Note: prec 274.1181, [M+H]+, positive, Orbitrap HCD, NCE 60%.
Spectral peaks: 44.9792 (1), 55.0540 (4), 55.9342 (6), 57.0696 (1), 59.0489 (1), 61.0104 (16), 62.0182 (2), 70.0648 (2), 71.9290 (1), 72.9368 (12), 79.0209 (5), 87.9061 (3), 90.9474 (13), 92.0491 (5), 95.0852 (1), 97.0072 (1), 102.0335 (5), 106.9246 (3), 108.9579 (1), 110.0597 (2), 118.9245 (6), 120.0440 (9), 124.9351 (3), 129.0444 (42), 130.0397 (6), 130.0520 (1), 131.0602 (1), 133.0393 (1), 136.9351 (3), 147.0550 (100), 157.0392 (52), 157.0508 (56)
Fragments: 157.0392 C9H5N2O+, 129.0444 C8H5N2+, 92.0491 C6H6N+, 55.0540 C4H7+
Formula: C14H15N3O3
Groups: carboxylic acid; amide; benzene ring
Smiles: O=C(O)CCCCNC(=O)c1ccc2nccnc2c1
